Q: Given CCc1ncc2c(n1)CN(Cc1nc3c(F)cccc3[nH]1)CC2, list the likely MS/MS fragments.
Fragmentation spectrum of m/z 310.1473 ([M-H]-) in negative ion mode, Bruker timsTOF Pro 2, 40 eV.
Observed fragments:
129.046   6
148.044   44
149.052   100
